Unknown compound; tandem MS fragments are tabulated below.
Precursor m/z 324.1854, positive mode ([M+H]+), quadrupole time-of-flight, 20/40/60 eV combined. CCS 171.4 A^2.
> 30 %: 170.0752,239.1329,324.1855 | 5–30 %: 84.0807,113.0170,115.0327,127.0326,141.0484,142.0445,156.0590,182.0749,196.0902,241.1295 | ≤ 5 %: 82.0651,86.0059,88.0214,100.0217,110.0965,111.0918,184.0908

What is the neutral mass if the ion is [M+H]+? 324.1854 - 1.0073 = 323.1781 Da.
Considering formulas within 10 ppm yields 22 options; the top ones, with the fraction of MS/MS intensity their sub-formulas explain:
C15H25N5OS +0.4 ppm, 95%
C14H27ClFN3O2 +1.7 ppm, 67%
C13H27FN3O3P +2.2 ppm, 57%
C12H23F2N5O3 +3.8 ppm, 70%
We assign C15H25N5OS, which fits the MS/MS peaks best (+0.4 ppm; RDBE = 6).
The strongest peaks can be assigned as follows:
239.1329 C11H19N4S+, loss of C4H7NO
196.0902 C9H14N3S+, loss of C6H12N2O
182.0749 C8H12N3S+, loss of C7H14N2O
170.0752 C7H12N3S+, loss of C8H14N2O
127.0326 C5H7N2S+, loss of C10H19N3O
115.0327 C4H7N2S+, loss of C11H19N3O
84.0807 C5H10N+, loss of C10H16N4OS
Each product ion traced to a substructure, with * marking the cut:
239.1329 *C(C)N1CCCN(c2nc(CC)ns2)CC1
196.0902 *CCCN(CC*)c1nc(CC)ns1
115.0327 *c1nc(CC)ns1
The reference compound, C(C)c1nsc(N2CCCN(C(C)C(=O)NC3CC3)CC2)n1, has the formula C15H25N5OS.
